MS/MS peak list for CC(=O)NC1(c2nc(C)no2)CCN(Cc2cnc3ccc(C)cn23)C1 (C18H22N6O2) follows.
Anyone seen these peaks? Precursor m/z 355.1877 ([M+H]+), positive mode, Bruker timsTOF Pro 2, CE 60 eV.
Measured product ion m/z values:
intense: [145.077	133.077]
moderate: [164.083	108.045	92.051]
faint: [83.025	80.050]
Collision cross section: 186.0
